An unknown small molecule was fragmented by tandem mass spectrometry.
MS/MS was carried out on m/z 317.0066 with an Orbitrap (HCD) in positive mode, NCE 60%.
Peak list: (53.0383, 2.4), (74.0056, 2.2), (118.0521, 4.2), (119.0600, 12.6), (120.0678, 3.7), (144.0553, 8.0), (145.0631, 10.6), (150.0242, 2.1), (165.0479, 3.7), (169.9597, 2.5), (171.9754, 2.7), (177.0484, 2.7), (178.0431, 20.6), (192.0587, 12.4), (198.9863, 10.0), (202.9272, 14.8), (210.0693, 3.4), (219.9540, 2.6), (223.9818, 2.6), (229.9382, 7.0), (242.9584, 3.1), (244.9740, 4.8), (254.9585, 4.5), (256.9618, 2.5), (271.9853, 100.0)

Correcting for [M+H]+, the parent compound comes out at 317.0066 - 1.0073 = 315.9993 Da.
The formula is C10H13BrN4OS (-0.1 ppm, RDBE 6).
Breaking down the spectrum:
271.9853 C9H11BrN3S+, loss of formamide (or NH3 + CO) (CH3NO)
254.9585 C9H8BrN2S+, loss of CH6N2O
244.9740 C8H10BrN2S+, loss of C2H4N2O
242.9584 C8H8BrN2S+, loss of C2H6N2O
229.9382 C6H5BrN3S+, loss of C4H9NO
202.9272 C5H4BrN2S+, loss of C5H10N2O
192.0587 C9H10N3S+, loss of CH4BrNO
178.0431 C8H8N3S+, loss of C2H6BrNO
165.0479 C8H9N2S+, loss of C2H5BrN2O
Substructure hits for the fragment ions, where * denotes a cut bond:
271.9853 *C1CCCN1c1nc(SC)ncc1Br
229.9382 *CN(*)c1nc(SC)ncc1Br
202.9272 *c1nc(SC)ncc1Br
192.0587 *c1cnc(SC)nc1N1CCCC1*
This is 1-[5-bromo-2-(methylsulfanyl)pyrimidin-4-yl]pyrrolidine-2-carboxamide (C10H13BrN4OS): c1(N2CCCC2C(N)=O)nc(SC)ncc1Br
